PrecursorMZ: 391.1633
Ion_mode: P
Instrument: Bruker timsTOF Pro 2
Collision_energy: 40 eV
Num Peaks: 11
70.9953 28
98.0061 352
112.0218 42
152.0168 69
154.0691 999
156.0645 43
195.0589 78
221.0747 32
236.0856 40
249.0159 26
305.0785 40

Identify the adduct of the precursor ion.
[M+H]+
Write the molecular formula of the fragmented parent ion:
C19H27N4OS2+
Which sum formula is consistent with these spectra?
C19H26N4OS2
Canonical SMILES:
CC(C)(C)c1nc(CN2CCN(C(=O)c3csc(C4CC4)n3)CC2)cs1
